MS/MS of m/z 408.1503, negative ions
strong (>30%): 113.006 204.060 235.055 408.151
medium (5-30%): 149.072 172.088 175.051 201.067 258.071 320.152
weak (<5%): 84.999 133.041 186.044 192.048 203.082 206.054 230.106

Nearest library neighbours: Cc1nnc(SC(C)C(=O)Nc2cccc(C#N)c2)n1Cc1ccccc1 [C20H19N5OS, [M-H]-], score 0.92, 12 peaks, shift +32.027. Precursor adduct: [M-H]-. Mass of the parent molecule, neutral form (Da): 409.1572. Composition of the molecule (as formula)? C21H23N5O2S. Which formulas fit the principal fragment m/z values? 258.071 C13H12N3OS-, 235.055 C11H11N2O2S-, 204.060 C10H10N3S-, 203.082 C11H11N2O2-, 175.051 C9H7N2O2-, 172.088 C10H10N3-, 149.072 C8H9N2O-. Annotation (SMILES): CC(=O)Nc1ccc(NC(=O)C(C)Sc2nnc(C)n2Cc2ccccc2)cc1. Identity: 2-[(4-benzyl-5-methyl-4H-1,2,4-triazol-3-yl)sulfanyl]-N-(4-acetamidophenyl)propanamide. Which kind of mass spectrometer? Bruker timsTOF Pro 2. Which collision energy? stepped 20/40/60 eV. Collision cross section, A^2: 200.5.
